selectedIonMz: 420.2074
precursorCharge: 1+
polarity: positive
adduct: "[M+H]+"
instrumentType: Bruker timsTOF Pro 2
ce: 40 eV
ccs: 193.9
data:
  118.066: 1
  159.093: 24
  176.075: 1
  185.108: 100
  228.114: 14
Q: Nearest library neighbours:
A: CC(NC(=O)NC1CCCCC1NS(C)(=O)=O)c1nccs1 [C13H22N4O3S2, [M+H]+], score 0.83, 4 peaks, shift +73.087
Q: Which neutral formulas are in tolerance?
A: C20H29N5O3S (+2.4 ppm), C15H35FN3O5PS (-4.3 ppm), C11H28F2N9O4P (+7.5 ppm); 106 CHNOPSFCl formulas within 10 ppm
Q: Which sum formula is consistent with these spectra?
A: C20H29N5O3S
Q: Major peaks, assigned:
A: 228.114 C13H14N3O+, 185.108 C12H13N2+, 159.093 C10H11N2+
Q: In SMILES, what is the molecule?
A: CCS(=O)(=O)N1CCC(NC(=O)NC(C)c2cnn(-c3ccccc3)c2C)CC1
